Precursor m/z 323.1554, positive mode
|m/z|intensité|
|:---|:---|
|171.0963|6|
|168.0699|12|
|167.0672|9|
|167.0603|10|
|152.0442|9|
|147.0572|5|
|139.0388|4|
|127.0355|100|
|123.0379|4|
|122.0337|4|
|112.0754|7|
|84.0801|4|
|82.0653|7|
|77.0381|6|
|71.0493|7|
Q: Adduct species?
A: [M+H]+
Q: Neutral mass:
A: 322.1493
Q: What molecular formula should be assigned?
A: C17H20F2N2O2
Q: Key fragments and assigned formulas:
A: 167.0672 C10H9F2+, 152.0442 C9H6F2+, 127.0355 C7H5F2+
Q: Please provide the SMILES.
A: CN1C(=O)CCCC1C(=O)NC1CCCc2c(F)cc(F)cc21
Q: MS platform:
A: Bruker timsTOF Pro 2
Q: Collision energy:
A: 60 eV
Q: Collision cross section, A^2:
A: 178.7
